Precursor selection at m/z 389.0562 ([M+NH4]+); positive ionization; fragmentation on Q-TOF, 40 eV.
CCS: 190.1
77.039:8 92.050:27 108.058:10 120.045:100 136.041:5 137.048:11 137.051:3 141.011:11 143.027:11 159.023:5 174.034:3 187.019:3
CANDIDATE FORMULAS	C12H16F2NO4PS2 (-0.7 ppm), C15H14ClNO6S (-1.8 ppm), C15H4F3N7S (+6.1 ppm); 159 CHNOPSFCl formulas within 10 ppm
FORMULA	C15H14ClNO6S
PRECURSOR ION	C15H18ClN2O6S+
NAME	3-(4-chloro-2,5-dimethoxybenzenesulfonamido)benzoic acid
SMILES	COc1cc(S(=O)(=O)Nc2cccc(C(=O)O)c2)c(OC)cc1Cl
